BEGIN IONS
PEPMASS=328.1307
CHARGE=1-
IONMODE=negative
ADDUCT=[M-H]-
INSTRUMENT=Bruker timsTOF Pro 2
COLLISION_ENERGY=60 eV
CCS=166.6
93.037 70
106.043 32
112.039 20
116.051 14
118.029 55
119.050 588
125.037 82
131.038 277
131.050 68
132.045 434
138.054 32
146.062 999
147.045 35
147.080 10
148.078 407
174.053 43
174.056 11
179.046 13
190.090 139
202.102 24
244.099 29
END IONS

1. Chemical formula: C17H19N3O4
2. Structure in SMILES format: C(Cc1c(C)[nH]c(=O)[nH]c1=O)C(=O)N1CCc2ccc(O)cc2C1
